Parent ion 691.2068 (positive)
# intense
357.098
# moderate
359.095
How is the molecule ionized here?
[2M+Na]+
Determine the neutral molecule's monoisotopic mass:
334.1084
Determine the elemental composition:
C17H19ClN2O3
Instrument:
Bruker timsTOF Pro 2
Energy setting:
40 eV
Collision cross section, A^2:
265.5
